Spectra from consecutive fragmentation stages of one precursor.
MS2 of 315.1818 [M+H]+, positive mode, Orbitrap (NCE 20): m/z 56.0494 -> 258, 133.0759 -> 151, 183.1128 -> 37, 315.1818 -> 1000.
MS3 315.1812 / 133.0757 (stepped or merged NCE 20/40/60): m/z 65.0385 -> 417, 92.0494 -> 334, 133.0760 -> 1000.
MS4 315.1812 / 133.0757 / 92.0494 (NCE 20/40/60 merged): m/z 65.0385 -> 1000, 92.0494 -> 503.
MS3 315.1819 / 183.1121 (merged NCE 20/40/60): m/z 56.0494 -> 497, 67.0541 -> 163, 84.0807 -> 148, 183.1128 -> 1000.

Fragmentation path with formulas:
C17H23N4O2+, minus C9H14N2O2 gives C8H9N2+, minus C2H3N gives C6H6N+
C17H23N4O2+, minus C8H8N2 gives C9H15N2O2+
formula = C17H22N4O2
smiles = Cc1nc2ccccc2n1C1CN(C(=O)NCC2CCCO2)C1
